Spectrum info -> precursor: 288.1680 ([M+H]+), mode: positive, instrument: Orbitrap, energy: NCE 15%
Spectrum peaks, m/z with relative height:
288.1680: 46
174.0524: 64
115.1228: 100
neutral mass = 287.1609
formula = C14H20F3N3
precursor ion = C14H21F3N3+
fragments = 174.0524 C8H7F3N+, 115.1228 C6H15N2+
groups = tertiary amine, aniline nitrogen, benzene ring, piperazine, trifluoromethyl
smiles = CCN1CCN(Cc2ccc(N)cc2C(F)(F)F)CC1
